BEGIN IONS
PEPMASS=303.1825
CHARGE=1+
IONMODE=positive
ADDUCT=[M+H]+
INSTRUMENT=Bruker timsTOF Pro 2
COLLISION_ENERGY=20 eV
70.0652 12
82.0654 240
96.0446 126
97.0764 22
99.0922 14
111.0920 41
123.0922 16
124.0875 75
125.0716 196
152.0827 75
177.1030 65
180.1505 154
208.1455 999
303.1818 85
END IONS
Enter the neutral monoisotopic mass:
302.1743
Formula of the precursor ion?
C16H23N4O2+
Assigned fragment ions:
208.1455 C11H18N3O+; 180.1505 C10H18N3+; 125.0716 C6H9N2O+; 96.0446 C5H6NO+; 82.0654 C5H8N+
Proposed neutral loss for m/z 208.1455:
C5H5NO
Neutral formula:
C16H22N4O2
Structural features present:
tertiary amine, pyridine, pyrrolidine
Structure, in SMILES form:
CC(C)Cc1noc(CN2CCC(Oc3ccncc3)C2)n1
